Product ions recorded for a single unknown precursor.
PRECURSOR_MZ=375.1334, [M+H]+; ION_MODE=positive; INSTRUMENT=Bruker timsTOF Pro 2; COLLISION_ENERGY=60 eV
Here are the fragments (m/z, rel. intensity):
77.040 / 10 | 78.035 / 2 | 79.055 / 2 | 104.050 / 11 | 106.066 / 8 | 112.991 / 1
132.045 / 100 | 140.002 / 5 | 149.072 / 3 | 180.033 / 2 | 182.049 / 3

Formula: C17H19ClN6O2
Smiles: c1ccc(CNC(=O)c2nc(N3CCCC3)ncc2Cl)cc1NC(N)=O
Name: N-{[3-(carbamoylamino)phenyl]methyl}-5-chloro-2-(pyrrolidin-1-yl)pyrimidine-4-carboxamide
